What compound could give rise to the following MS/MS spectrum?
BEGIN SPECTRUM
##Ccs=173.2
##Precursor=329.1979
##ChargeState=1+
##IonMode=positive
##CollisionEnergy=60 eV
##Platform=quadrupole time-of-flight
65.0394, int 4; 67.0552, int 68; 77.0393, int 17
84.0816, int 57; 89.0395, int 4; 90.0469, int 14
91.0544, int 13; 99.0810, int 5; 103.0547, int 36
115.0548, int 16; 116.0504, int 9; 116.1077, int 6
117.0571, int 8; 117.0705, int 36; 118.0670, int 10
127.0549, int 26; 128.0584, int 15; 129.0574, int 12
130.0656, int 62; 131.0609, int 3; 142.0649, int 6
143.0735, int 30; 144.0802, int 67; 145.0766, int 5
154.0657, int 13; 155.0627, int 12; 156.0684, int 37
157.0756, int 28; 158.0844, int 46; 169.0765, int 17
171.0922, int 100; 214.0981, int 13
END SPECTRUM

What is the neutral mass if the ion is [M+H]+? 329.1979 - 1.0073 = 328.1906 Da.
Mass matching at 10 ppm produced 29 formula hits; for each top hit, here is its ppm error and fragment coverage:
C18H24N4O2 +2.1 ppm, 85%
C11H21FN10O +6.8 ppm, 78%
C13H22F2N8 -8.9 ppm, 73%
C18H24N4O2 explains the most fragment signal, so it is taken as the formula (+2.1 ppm, 9 rings plus double bonds).
Fragment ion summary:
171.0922 C11H11N2+, loss of C7H14N2O2
158.0844 C10H10N2+, loss of C8H15N2O2
156.0684 C10H8N2+, loss of C8H17N2O2
130.0656 C9H8N+, loss of C9H17N3O2
103.0547 C8H7+, loss of C10H18N4O2
84.0816 C5H10N+, loss of C13H15N3O2
67.0552 C5H7+, loss of C13H18N4O2
Substructures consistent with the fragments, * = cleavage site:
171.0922 *CCc1ccc(-n2cccn2)cc1
158.0844 *Cc1ccc(-n2cccn2)cc1
156.0684 *Cc1ccc(-n2cccn2)cc1
103.0547 *CCc1ccc(*)cc1
Record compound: 3-(3-methoxycyclopentyl)-1-{2-[4-(1H-pyrazol-1-yl)phenyl]ethyl}urea [C18H24N4O2] COC1CCC(NC(=O)NCCc2ccc(-n3cccn3)cc2)C1
